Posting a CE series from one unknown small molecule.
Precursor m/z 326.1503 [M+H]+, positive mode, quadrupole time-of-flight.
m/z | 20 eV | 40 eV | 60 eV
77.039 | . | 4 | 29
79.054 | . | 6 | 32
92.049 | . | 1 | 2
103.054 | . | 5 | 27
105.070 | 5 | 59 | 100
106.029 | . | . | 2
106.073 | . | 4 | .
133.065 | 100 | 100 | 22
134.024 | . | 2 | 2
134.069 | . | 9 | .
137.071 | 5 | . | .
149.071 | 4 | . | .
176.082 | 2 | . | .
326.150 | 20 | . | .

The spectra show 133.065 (C9H9O+) as the strongest signal at low energy, with 105.070 (C8H9+) taking its place at high energy.
{"fragments": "133.065 C9H9O+, 105.070 C8H9+, 103.054 C8H7+, 77.039 C6H5+", "formula": "C18H19N3O3", "smiles": "Cc1cc(C)cc(C(=O)N2CC3CC2C3c2ocnc2C(N)=O)c1"}
